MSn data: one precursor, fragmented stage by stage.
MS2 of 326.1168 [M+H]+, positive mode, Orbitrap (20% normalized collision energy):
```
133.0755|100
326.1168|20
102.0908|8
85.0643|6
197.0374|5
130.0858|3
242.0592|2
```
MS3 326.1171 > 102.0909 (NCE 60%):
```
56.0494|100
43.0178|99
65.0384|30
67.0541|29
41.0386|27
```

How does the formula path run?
C14H20N3O4S+ -(C9H8N2O3S)-> C5H12NO+
Top-ranked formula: C14H19N3O4S. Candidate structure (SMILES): CN1c2ccccc2N(CC(=O)NCC2CCCO2)S1(=O)=O.
